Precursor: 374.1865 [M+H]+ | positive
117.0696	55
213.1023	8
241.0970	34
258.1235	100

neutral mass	373.1790
formula	C23H23N3O2
smiles	c12ccccc1N(CC(=O)NC1CCc3ccccc31)C(=O)C1CCCC1=N2
instrument	Orbitrap ID-X
collision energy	NCE 15%
